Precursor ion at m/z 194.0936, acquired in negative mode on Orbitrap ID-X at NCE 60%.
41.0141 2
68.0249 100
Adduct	[M-H]-
Neutral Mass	195.1008
Candidate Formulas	C9H13N3O2 (+0.5 ppm)
Formula	C9H13N3O2
Fragments	68.0249 C2H2N3-
Smiles	O=C(O)C1CCCCC1n1cncn1
